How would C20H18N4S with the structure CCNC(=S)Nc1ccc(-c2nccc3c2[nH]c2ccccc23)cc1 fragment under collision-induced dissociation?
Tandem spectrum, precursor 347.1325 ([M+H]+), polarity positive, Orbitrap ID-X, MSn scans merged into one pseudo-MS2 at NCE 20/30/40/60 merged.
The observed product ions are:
strong (>30%): 302.0746 [C18H12N3S+]
medium (5-30%): 115.0541 140.0494 167.0603 [C11H7N2+] 243.0917 [C17H11N2+] 244.0995 [C17H12N2+] 270.1026 347.1323 [C20H19N4S+]
weak (<5%): 142.0650 242.0838 [C17H10N2+] 285.1137 313.1448
